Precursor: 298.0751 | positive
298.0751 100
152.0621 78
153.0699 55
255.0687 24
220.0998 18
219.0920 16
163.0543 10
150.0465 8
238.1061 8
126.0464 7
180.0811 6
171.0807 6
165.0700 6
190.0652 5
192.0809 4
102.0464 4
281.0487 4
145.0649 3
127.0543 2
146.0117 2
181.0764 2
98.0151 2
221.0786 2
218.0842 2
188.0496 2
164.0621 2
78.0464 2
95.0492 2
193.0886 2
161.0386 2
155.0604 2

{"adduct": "[M+H]+", "neutral_mass": "297.0669", "candidate_formulas": "C10H16FNO6S (-1.4 ppm), C11H9F2N5O3 (+1.6 ppm), C8H14Cl2FN7 (+2.2 ppm), C16H12ClN3O (+3.1 ppm); 21 CHNOPSFCl formulas within 5 ppm", "formula": "C16H12ClN3O", "smiles": "c1ccccc1-c1cccc(-n2cc(Cl)c(N)nc2=O)c1", "instrument": "Orbitrap ID-X, MSn scans merged into one pseudo-MS2", "collision_energy": "stepped or merged NCE 20/40/60"}
